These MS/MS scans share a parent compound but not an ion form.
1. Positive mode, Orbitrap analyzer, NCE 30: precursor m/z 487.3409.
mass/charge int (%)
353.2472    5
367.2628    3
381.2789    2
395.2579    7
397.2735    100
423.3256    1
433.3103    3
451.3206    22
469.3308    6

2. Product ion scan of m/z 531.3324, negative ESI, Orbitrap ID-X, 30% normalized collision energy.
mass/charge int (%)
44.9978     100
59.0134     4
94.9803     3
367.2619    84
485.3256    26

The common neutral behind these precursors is 486.3336 from 487.3409 as [M+H]+; 486.3342 from 531.3324 as [M+HCOO]-.
FORMULA: C30H46O5
FRAGMENTS: from the [M+H]+ precursor, 469.3308 C30H45O4+, 451.3206 C30H43O3+, 397.2735 C26H37O3+, 395.2579 C26H35O3+, 353.2472 C24H33O2+
CLASS: Lipids and lipid-like molecules > Prenol lipids > Triterpenoids
SMILES: C1C(=O)C(C(C)CC(O)C(O)C(C)(C)O)=C2C=CC3C4(C)CCC(=O)C(C)(C)C4CCC3(C)C12C
NAME: 11-Anhydro-16-oxoalisol A
